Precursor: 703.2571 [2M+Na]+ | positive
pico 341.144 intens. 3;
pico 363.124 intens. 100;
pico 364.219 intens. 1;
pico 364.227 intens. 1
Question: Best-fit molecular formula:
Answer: C18H17FN4O2
Question: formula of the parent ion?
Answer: C36H34F2N8NaO4+
Question: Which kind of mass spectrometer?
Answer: Bruker timsTOF Pro 2
Question: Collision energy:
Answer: 60 eV
Question: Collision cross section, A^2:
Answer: 252.0
